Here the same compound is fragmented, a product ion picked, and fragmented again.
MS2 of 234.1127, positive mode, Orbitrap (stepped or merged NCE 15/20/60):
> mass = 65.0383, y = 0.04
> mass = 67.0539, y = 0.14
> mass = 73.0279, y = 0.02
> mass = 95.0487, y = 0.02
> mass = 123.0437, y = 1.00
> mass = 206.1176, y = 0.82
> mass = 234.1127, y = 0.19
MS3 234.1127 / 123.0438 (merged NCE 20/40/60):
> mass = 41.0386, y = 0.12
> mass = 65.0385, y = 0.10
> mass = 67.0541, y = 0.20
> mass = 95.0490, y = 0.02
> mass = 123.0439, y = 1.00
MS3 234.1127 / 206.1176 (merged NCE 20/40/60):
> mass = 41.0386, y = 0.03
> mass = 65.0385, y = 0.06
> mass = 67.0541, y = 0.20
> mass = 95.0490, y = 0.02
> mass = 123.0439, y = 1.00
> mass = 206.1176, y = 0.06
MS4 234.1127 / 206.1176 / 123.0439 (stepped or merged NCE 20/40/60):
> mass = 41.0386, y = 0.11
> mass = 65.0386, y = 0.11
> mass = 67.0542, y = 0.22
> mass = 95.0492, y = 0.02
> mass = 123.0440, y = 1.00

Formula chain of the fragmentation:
C13H16NO3+, minus C6H9NO gives C7H7O2+
C13H16NO3+, minus CO gives C12H16NO2+, minus C5H9N gives C7H7O2+
Adduct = [M+H-H2O]+
Formula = C13H17NO4
Smiles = Cc1cc(C)c(C(=O)N2CCCCC2C(=O)O)o1
